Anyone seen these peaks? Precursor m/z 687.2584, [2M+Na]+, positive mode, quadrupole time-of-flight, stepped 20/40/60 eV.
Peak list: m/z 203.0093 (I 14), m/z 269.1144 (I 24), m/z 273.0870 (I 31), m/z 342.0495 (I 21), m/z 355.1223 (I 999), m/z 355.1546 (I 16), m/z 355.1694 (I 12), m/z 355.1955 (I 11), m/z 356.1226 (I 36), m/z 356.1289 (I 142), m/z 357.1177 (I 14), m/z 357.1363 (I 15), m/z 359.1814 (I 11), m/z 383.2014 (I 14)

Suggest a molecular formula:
C15H19F3N2O3
